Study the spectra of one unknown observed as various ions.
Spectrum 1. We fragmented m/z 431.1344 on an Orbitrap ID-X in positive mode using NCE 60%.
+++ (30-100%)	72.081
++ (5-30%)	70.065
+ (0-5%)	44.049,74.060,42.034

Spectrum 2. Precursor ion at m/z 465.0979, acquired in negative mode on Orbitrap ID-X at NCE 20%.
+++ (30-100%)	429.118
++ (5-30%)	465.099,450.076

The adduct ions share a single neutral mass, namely 430.1271 from 431.1344 as [M+H]+; 430.1285 from 465.0979 as [M+Cl]-.
Provide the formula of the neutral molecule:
C20H22ClF3N2O3
Assign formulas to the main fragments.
from the [M+H]+ precursor, 72.081 C4H10N+; 70.065 C4H8N+; 44.049 C2H6N+
Annotated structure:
CCOc1cccc(OCCN(C)C)c1C(=O)Nc1ccc(Cl)c(C(F)(F)F)c1
